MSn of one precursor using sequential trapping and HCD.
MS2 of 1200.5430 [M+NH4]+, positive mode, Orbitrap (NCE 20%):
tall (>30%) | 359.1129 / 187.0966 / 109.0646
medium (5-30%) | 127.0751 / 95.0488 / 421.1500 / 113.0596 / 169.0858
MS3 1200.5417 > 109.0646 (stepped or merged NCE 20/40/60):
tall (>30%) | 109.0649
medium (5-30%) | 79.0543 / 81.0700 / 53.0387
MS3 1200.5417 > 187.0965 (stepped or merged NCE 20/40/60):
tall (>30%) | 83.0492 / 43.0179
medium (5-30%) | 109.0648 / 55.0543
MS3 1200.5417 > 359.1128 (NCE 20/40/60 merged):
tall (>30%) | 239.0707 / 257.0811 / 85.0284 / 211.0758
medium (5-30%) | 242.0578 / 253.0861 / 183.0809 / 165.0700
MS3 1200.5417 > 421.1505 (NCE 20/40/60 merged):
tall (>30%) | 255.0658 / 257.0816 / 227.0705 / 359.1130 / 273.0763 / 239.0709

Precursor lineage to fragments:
C57H86NO26+ -(C50H77NO25)-> C7H9O+
C57H86NO26+ -(C48H71NO22)-> C9H15O4+
1. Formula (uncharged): C57H82O26
2. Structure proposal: COC(C(=O)C(O)C(C)O)C1Cc2cc3cc(OC4CC(OC5CC(O)C(OC)C(C)O5)C(OC(C)=O)C(C)O4)c(C)c(O)c3c(O)c2C(=O)C1OC1CC(OC2CC(OC3CC(C)(O)C(OC(C)=O)C(C)O3)C(O)C(C)O2)C(O)C(C)O1
3. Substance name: chromomycin a3
4. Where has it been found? Streptomyces griseus, Streptomyces roseiscleroticus and 1 more
